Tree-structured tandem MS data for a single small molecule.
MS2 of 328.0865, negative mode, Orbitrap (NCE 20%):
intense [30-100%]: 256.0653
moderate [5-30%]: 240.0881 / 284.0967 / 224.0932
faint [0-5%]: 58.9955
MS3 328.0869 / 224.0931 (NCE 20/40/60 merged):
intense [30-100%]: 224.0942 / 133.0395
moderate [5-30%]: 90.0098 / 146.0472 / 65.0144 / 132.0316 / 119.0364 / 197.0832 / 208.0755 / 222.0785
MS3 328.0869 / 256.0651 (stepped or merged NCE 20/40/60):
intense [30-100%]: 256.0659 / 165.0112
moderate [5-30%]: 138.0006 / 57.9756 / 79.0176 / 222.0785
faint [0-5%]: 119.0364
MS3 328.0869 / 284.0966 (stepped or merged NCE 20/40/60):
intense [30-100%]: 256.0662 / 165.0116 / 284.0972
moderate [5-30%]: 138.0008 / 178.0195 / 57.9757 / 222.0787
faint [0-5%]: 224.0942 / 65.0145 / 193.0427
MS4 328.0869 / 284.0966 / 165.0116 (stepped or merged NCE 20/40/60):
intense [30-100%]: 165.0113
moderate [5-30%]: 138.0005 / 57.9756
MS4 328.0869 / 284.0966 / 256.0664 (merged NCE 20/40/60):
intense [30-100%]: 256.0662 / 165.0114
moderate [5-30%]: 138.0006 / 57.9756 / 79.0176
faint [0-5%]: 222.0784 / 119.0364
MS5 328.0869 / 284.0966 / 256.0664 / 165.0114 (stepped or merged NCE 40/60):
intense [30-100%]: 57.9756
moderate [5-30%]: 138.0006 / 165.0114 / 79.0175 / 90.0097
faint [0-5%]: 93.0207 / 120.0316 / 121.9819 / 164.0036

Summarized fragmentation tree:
C15H14N5O2S-, minus C3H4O2S gives C12H10N5-
C15H14N5O2S-, minus C3H4O2 gives C12H10N5S-
C15H14N5O2S-, minus CO2 gives C14H14N5S-, minus C9H11 gives C5H3N5S-
C15H14N5O2S-, minus CO2 gives C14H14N5S-, minus C2H4 gives C12H10N5S-, minus C7H7 gives C5H3N5S-
Q: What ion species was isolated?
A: [M-H]-
Q: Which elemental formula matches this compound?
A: C15H15N5O2S
Q: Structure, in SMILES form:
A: c1ccccc1Cn1c(SC(C)C(=O)O)nc2c(N)ncnc21
